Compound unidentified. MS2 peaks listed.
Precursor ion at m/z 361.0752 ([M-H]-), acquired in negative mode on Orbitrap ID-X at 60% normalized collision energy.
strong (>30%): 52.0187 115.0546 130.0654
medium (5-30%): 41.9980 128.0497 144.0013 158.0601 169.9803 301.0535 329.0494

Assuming [M-H]-, subtracting the adduct gives 361.0752 + 1.0073 = 362.0825 Da for the neutral.
Accurate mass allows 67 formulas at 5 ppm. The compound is C18H16ClFN2O3 (-2.4 ppm, 11 rings plus double bonds).
Can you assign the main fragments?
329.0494 C17H11ClFN2O2-, loss of methanol (CH4O)
301.0535 C16H11ClFN2O-, loss of C2H4O2
158.0601 C10H8NO-, loss of C8H7ClFNO2
144.0013 C6H4ClFN-, loss of C12H11NO3
130.0654 C9H8N-, loss of C9H7ClFNO3
128.0497 C9H6N-, loss of C9H9ClFNO3
115.0546 C9H7-, loss of C9H8ClFN2O3
52.0187 C3H2N-, loss of C15H13ClFNO3
41.9980 CNO-, loss of C17H15ClFNO2; cyanate
It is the C18H16ClFN2O3 compound drawn as COC(=O)N1CCc2ccccc2C1C(=O)Nc1ccc(F)c(Cl)c1.
